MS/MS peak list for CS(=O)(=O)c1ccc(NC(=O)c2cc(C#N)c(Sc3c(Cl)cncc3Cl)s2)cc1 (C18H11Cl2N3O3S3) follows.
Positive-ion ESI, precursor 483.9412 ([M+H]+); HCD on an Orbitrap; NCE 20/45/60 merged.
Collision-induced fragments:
Large, 30-100%: m/z 312.906 [C11H3Cl2N2OS2+]
Medium, 5-30%: m/z 146.964; 248.935 [C10H2ClN2S2+]; 249.942; 483.942 [C18H12Cl2N3O3S3+]
Small, 0-5%: m/z 108.044; 111.995 [C5H3ClN+]; 135.985 [C6H2NOS+]; 178.953; 213.965; 240.940; 286.928 [C10H5Cl2N2S2+]
